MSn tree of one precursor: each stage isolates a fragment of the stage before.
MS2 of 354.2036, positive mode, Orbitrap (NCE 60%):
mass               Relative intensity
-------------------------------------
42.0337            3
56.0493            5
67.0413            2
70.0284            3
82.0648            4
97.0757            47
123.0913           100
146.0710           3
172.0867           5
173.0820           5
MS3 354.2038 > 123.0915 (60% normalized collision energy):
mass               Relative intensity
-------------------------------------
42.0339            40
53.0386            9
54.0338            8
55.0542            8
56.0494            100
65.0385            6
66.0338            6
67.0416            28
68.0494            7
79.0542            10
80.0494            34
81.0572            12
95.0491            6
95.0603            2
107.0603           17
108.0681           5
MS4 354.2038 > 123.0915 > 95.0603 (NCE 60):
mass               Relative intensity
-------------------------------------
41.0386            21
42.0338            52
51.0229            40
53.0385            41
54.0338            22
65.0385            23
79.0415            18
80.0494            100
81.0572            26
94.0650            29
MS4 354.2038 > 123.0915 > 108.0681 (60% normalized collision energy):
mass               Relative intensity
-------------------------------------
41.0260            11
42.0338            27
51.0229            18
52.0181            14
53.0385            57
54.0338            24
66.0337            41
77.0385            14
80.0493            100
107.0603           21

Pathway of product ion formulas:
C18H24N7O+ -(C11H13N5O)-> C7H11N2+ -(C2H4)-> C5H7N2+
C18H24N7O+ -(C11H13N5O)-> C7H11N2+ -(CH3)-> C6H8N2+
ADDUCT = [M+H]+
FORMULA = C18H23N7O
SMILES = Cc1c(C(C)NC(=O)N2CCN(c3ccc(C#N)cn3)CC2)cnn1C
NAME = 4-(5-cyanopyridin-2-yl)-N-[1-(1,5-dimethyl-1H-pyrazol-4-yl)ethyl]piperazine-1-carboxamide
